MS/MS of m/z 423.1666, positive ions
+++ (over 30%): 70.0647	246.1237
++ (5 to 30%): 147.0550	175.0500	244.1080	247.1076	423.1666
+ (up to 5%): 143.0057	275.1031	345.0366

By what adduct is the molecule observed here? [M+H]+
Candidate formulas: C15H27F4N2O5P (-0.1 ppm), C12H26ClF3N8OS (+0.6 ppm), C22H22N4O5 (+0.7 ppm), C19H31FO5S2 (-0.9 ppm), C19H26ClF3N2O3 (+2.2 ppm); 94 CHNOPSFCl formulas within 5 ppm
Formula: C22H22N4O5
Annotation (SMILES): COc1ccc(-c2noc(C3CCCN3C(=O)Nc3ccc4c(c3)OCCO4)n2)cc1
Which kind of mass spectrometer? Orbitrap ID-X
CE: NCE 15/20/60 merged
